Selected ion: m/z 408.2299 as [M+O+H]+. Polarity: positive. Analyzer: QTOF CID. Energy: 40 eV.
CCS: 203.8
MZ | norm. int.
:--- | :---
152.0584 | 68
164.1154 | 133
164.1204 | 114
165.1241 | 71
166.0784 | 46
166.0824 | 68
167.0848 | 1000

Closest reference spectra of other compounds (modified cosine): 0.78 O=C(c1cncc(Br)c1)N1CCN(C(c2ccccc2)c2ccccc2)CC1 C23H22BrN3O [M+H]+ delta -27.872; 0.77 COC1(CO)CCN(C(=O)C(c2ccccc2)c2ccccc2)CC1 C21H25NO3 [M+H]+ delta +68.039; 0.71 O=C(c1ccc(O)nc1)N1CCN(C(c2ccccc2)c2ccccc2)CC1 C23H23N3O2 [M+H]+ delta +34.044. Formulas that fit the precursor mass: C14H30FN9OS (-0.2 ppm), C24H29N3O2 (+4.4 ppm), C21H30F5N (-5.4 ppm), C14H33N9S2 (-5.9 ppm), C19H30ClN7 (+6.6 ppm); 44 CHNOPSFCl formulas within 10 ppm. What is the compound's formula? C24H29N3O2. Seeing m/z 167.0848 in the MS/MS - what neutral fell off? C11H19N3O3. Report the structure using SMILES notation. OC(COC(c1ccccc1)c1ccccc1)CN1CCC(c2ccn[nH]2)CC1. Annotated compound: 1-(diphenylmethoxy)-3-[4-(1H-pyrazol-5-yl)piperidin-1-yl]propan-2-ol.
